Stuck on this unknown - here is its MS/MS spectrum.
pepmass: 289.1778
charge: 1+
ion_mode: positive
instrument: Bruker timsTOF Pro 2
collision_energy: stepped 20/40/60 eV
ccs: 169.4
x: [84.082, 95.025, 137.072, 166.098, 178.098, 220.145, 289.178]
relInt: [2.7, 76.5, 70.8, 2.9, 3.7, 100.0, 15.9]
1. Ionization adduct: [M+H]+
2. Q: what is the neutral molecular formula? C14H20N6O
3. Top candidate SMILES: CC(C)n1ccc(C(=O)N2CCCC(n3cncn3)C2)n1
